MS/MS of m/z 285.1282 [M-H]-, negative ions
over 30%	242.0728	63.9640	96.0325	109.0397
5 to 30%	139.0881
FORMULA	C13H22N2O3S
FRAGMENTS	242.0728 C10H14N2O3S-; 139.0881 C7H11N2O-; 109.0397 C5H5N2O-; 96.0325 C4H4N2O-; 63.9640 O2S-
SMILES	C#CC(NC(=O)NCC1CCS(=O)(=O)CC1)C(C)C
NAME	1-[(1,1-dioxo-1lambda6-thian-4-yl)methyl]-3-(4-methylpent-1-yn-3-yl)urea
INSTRUMENT	Bruker timsTOF Pro 2
COLLISION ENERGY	40 eV
CCS	166.2
